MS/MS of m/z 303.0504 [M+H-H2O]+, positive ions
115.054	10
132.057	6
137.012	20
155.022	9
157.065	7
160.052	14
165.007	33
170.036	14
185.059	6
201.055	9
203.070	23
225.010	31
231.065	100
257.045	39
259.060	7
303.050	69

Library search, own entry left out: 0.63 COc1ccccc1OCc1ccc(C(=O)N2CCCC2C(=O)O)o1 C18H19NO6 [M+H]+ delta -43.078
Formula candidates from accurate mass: C18H15Cl2F (+0.6 ppm), C11H8F4N4O3 (+1.4 ppm), C15H12O8 (+1.5 ppm), C8H13Cl2F3N6 (+1.9 ppm); 44 CHNOPSFCl formulas within 5 ppm
Determine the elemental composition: C15H12O8
Identify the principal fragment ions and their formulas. 259.060 C14H11O5+; 257.045 C14H9O5+; 231.065 C13H11O4+; 203.070 C12H11O3+; 201.055 C12H9O3+
Sum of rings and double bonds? 10
Structural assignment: COc1cc(O)c(C(=O)O)c(-c2c(C)cc(C(=O)O)oc2=O)c1
Identify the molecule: alternarian acid
MS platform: Orbitrap ID-X
Which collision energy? stepped or merged NCE 20/30/60
